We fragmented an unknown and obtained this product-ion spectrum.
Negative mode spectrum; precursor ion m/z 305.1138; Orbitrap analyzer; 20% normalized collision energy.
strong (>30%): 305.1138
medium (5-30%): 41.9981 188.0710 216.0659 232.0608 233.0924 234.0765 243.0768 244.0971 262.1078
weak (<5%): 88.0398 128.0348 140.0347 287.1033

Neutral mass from [M-H]-: 305.1138 + 1.0073 = 306.1211 Da.
Note: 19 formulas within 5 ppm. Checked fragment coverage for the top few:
C13H20F2N2O2S -0.9 ppm, 89%
C15H18N2O5 -1.6 ppm, 100%
C9H19N6O4P +1.8 ppm, 79%
Result: C15H18N2O5 explains the most MS/MS signal at -1.6 ppm, RDBE 8.
Fragment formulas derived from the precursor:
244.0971 C14H14NO3-, loss of CH3NO2
233.0924 C12H13N2O3-, loss of C3H4O2
216.0659 C12H10NO3-, loss of C3H7NO2
188.0710 C11H10NO2-, loss of C4H7NO3
41.9981 CNO-, loss of C14H17NO4; cyanate
Observed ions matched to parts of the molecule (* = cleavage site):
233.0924 *NC1CCc2cc(C(=O)OC)ccc2NC1=O
216.0659 *C1CCc2cc(C(=O)OC)ccc2NC1=O
188.0710 *C(=O)c1ccc2c(c1)CCC(*)C(=O)N2
Confirmed: COC(=O)c1ccc2c(c1)CCC(NC(=O)C(C)O)C(=O)N2 (C15H18N2O5).
